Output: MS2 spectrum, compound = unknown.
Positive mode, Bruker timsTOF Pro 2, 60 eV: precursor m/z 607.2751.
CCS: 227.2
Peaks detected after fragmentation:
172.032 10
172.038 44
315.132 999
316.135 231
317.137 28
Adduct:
[2M+Na]+
Molecule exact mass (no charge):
292.1423
Formula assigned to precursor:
C30H40N4NaO8+
Annotated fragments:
315.132 C15H20N2NaO4+; 172.038 C8H7NNaO2+
What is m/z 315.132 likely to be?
C15H20N2NaO4+
Provide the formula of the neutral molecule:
C15H20N2O4
In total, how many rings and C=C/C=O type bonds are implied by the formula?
7
Annotated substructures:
ester; amide; methoxy; pyridine; piperidine
What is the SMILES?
COC(=O)C1CCN(C(=O)Cn2ccc(C)cc2=O)CC1
Which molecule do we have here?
methyl 1-[2-(4-methyl-2-oxo-1,2-dihydropyridin-1-yl)acetyl]piperidine-4-carboxylate
